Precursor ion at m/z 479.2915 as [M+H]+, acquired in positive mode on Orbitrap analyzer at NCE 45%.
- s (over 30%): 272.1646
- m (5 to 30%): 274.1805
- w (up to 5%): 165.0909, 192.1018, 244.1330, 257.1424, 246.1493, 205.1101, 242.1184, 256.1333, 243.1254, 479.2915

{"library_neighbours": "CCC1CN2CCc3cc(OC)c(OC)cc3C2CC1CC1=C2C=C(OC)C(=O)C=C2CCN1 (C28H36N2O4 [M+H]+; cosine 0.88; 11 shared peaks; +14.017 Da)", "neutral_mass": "478.2832", "candidate_formulas": "C17H41F3N8S2 (-1.1 ppm), C20H40FN6O4P (+2.0 ppm), C29H38N2O4 (+2.2 ppm), C21H39F5N2O4 (+2.6 ppm); 55 CHNOPSFCl formulas within 5 ppm", "formula": "C29H38N2O4", "smiles": "C12CC(CC3=NCCc4cc(OC)c(OC)cc43)C(CC)CN1CCc1cc(OC)c(OC)cc12"}
